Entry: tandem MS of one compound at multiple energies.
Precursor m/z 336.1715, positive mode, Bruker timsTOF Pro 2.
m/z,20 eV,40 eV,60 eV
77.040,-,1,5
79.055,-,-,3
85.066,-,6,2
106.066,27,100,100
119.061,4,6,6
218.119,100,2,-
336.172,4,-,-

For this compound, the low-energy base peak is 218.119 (C13H16NO2+) and the high-energy base peak is 106.066 (C7H8N+).
Q: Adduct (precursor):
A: [M+H]+
Q: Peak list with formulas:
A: 218.119 C13H16NO2+, 106.066 C7H8N+
Q: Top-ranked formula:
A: C20H21N3O2
Q: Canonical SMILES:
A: C1CC(C(=O)Nc2ccc(Cn3cnc4ccccc43)cc2)CCO1
Q: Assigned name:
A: N-{4-[(1H-1,3-benzodiazol-1-yl)methyl]phenyl}oxane-4-carboxamide
